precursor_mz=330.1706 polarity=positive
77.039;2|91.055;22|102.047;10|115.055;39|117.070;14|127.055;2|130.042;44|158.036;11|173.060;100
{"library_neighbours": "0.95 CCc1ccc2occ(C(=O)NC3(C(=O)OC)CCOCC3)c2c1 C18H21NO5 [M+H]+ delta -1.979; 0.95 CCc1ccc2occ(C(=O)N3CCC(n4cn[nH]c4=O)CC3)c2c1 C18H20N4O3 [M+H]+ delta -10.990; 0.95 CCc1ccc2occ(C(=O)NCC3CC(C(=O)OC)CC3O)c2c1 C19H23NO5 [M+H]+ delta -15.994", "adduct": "[M+H]+", "neutral_mass": "329.1627", "formula": "C19H23NO4", "precursor_ion": "C19H24NO4+", "fragments": "173.060 C11H9O2+, 130.042 C9H6O+, 117.070 C9H9+, 115.055 C9H7+, 91.055 C7H7+", "groups": "amide, alcohol, benzene ring, furan", "smiles": "CCc1ccc2occ(C(=O)NC3CC(O)C34CCOCC4)c2c1", "instrument": "Bruker timsTOF Pro 2", "collision_energy": "60 eV", "ccs": "179.7"}
